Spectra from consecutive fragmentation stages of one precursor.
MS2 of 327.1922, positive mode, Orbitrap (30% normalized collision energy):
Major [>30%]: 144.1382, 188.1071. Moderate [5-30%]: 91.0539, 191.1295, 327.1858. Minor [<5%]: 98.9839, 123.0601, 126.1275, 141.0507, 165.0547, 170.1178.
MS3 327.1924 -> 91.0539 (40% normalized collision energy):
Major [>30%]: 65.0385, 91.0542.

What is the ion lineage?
C17H23N6O+ -(C10H16N6O)-> C7H7+
What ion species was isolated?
[M+H]+
What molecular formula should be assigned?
C17H22N6O
Connectivity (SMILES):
CN(c1nnnn1Cc1ccc(CN2CCCC2=O)cc1)C1CC1
